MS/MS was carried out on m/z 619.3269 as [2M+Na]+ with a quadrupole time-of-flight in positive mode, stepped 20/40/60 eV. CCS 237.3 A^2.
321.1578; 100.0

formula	C18H22N2O2
fragments	321.1578 C18H22N2NaO2+
